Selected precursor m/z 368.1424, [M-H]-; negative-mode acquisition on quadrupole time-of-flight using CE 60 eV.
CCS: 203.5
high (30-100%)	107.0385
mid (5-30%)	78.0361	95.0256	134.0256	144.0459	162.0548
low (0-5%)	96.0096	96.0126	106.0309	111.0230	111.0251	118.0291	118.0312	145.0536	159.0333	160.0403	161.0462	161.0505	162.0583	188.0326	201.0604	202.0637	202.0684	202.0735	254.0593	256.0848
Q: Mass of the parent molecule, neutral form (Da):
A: 369.1489
Q: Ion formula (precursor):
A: C20H19FN3O3-
Q: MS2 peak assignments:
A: 162.0548 C9H8NO2-; 160.0403 C9H6NO2-; 144.0459 C9H6NO-; 118.0291 C7H4NO-; 95.0256 C4H3N2O-
Q: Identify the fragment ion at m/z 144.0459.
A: C9H6NO-
Q: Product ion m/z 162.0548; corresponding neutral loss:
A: C11H11FN2O
Q: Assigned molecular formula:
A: C20H20FN3O3
Q: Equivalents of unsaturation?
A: 12
Q: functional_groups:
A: amide; benzene ring; aryl fluoride
Q: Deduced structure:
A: CC(C)c1noc(CCC(=O)Nc2ccc(Oc3cccc(F)c3)cc2)n1
